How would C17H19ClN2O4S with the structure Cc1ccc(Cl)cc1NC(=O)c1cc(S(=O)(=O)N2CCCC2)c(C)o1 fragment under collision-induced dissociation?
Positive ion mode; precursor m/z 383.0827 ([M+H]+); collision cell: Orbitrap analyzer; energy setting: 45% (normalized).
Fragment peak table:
53.0384,21 (C4H5+)
70.0648,100 (C4H8N+)
72.0804,27 (C4H10N+)
79.0174,14 (C5H3O+)
144.9951,16 (C5H5O3S+)
168.0207,17 (C8H7ClNO+)
172.9899,29
264.0417,28
